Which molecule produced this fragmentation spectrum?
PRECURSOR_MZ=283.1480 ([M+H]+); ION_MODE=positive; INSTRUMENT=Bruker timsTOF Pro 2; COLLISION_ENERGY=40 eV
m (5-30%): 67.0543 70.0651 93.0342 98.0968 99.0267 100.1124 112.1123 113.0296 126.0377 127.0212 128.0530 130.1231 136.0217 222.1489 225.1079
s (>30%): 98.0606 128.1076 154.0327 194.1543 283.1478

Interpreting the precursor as [M+H]+ gives M = 283.1480 - 1.0073, i.e. 282.1407 Da.
Entry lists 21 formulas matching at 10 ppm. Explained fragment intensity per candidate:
C14H22N2O2S +1.9 ppm, 98%
C11H23FN2O3S -2.2 ppm, 76%
C11H20F2N2O4 +5.7 ppm, 70%
C7H19FN8OS +7.3 ppm, 82%
C14H19FN2O3 +9.8 ppm, 62%
Looks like C14H22N2O2S is the answer: fragments fit, +1.9 ppm, RDBE 5.
So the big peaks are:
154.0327 C7H8NOS+, loss of C7H15NO
130.1231 C7H16NO+, loss of C7H7NOS
128.1076 C7H14NO+, loss of C7H9NOS
128.0530 C6H10NS+, loss of C8H13NO2
126.0377 C6H8NS+, loss of C8H15NO2
100.1124 C6H14N+, loss of C8H9NO2S
98.0606 C5H8NO+, loss of C9H15NOS
93.0342 C6H5O+, loss of C8H18N2OS
70.0651 C4H8N+, loss of C10H15NO2S
What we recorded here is (5S)-2,2,5-trimethyl-4-[4-(propan-2-yl)-1,3-thiazole-5-carbonyl]morpholine, with formula C14H22N2O2S and SMILES C1N(C(=O)c2scnc2C(C)C)C(C)COC1(C)C.
